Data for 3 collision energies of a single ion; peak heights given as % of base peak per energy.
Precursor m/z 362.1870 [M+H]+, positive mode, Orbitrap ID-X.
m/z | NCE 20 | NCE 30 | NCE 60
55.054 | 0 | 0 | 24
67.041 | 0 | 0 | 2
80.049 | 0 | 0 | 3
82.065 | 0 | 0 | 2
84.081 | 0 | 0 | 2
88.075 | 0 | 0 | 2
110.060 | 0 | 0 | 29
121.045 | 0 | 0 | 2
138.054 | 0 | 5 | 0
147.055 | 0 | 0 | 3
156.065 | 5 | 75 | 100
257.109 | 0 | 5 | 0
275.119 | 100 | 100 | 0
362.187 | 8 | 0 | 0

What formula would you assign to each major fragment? 275.119 C15H16FN2O2+, 110.060 C6H8NO+, 55.054 C4H7+
Molecular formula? C19H24FN3O3
Suggested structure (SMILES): CCCc1nc(C(=O)NCC(c2ccc(F)cc2)N2CCOCC2)co1
